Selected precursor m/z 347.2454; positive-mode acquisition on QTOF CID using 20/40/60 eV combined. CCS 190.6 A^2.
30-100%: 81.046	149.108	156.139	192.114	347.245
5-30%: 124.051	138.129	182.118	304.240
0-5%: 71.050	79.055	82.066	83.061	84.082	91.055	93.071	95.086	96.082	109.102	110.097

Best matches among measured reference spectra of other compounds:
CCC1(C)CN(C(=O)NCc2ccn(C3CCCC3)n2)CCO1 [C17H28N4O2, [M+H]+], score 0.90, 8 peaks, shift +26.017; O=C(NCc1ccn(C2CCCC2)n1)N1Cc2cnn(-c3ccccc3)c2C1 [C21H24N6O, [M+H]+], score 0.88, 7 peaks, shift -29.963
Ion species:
[M+H]+
Monoisotopic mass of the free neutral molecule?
346.2369
Which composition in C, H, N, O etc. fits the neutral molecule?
C19H30N4O2
functional_groups:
urea; piperidine; pyrazole
Assigned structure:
O=C(NCc1ccn(C2CCCC2)n1)N1CCC(C2CCCO2)CC1
